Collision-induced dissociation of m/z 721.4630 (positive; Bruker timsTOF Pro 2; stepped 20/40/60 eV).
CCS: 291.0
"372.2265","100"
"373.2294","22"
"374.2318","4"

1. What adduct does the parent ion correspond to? [2M+Na]+
2. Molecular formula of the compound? C19H31N3O3
3. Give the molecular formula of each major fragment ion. 372.2265 C19H31N3NaO3+
4. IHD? 6
